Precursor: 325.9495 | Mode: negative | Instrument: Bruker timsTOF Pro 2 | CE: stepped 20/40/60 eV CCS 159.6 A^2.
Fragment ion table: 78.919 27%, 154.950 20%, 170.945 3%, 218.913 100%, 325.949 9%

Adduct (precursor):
[M-H]-
Formula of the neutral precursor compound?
C12H10BrNO3S
Enter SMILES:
O=S(=O)(Nc1ccccc1O)c1ccc(Br)cc1
